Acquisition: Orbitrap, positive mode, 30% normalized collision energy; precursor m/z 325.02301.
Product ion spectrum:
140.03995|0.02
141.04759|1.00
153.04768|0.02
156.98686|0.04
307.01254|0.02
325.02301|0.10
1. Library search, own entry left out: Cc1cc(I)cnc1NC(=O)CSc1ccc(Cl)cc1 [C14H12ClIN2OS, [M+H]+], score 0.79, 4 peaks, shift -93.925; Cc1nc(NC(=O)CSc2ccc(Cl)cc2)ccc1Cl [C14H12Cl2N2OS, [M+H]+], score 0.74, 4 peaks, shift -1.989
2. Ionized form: [M+H]+
3. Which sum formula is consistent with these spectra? C14H13ClN2OS2
4. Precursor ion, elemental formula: C14H14ClN2OS2+
5. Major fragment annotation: 156.98686 C7H6ClS+; 141.04759 C6H9N2S+
6. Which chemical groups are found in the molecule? amide; thioether; benzene ring; thiazole; aryl chloride
7. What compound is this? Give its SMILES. O=C(CSc1ccc(Cl)cc1)Nc1nc2c(s1)CCC2
